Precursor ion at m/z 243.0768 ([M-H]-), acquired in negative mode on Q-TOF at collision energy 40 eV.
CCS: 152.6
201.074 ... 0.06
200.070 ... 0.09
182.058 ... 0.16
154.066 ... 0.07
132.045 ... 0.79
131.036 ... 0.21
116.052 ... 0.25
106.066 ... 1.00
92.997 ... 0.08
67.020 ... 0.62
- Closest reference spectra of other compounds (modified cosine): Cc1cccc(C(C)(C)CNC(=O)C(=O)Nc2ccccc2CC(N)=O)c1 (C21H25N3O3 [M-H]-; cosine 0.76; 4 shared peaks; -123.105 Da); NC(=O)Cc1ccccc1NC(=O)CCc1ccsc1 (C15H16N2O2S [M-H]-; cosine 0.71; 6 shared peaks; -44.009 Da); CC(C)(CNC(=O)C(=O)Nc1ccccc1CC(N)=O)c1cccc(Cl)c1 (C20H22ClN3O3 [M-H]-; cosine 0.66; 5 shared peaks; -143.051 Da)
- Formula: C13H12N2O3
- Formula, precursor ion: C13H11N2O3-
- Formula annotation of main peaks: 200.070 C12H10NO2-; 182.058 C12H8NO-; 154.066 C11H8N-; 132.045 C8H6NO-; 131.036 C8H5NO-; 106.066 C7H8N-; 92.997 C5HO2-; 67.020 C4H3O-
- Annotated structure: NC(=O)Cc1ccccc1NC(=O)c1ccoc1
